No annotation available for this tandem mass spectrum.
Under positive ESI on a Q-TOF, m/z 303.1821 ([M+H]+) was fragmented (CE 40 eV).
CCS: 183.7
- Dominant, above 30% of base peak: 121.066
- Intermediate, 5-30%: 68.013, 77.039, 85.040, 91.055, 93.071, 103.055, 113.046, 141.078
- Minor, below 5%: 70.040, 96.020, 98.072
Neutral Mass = 302.1743
Precursor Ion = C16H23N4O2+
Fragments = 141.078 C5H9N4O+; 121.066 C8H9O+; 103.055 C8H7+; 93.071 C7H9+; 68.013 C3H2NO+
Diagnostic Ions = 91.055 = benzyl/tropylium, 77.039 = phenyl
Formula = C16H22N4O2
Rdbe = 8
Groups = amide, benzene ring
Smiles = N(C(=O)c1cnnn1CC)C(C)c1ccc(OC(C)C)cc1
